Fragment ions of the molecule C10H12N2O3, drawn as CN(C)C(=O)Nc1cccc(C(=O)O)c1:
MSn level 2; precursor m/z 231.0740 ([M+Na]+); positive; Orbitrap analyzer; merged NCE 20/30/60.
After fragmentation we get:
strong (>30%): 190.061 231.074 [C10H12N2NaO3+]
medium (5-30%): 65.038 78.046 [C6H6+] 91.054 117.057
weak (<5%): 95.049 [C6H7O+]
